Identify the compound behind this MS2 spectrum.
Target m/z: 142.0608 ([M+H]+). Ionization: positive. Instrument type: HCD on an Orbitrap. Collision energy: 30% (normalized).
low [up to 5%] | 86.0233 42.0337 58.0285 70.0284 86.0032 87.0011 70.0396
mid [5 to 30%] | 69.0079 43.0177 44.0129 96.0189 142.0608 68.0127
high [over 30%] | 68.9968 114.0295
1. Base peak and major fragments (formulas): 114.0295 C3H4N3O2+; 96.0189 C3H2N3O+
2. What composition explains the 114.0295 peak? C3H4N3O2+
3. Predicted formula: C5H7N3O2
4. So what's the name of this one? 1-ETHYL-1H-1,2,3-TRIAZOLE-5-CARBOXYLIC ACID
5. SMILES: CCn1nncc1C(=O)O
